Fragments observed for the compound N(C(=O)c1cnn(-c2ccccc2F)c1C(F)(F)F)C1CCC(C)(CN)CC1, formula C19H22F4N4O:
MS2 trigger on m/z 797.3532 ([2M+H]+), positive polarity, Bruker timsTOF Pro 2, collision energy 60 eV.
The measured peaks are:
          mz  intensity %        label
     67.0534           21        C5H7+
    109.1011          100       C8H13+
    126.1282           16      C8H16N+
    254.0530           12  C11H7F3N3O+
    257.0427           16
    341.1582           18
Ion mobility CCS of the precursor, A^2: 288.0
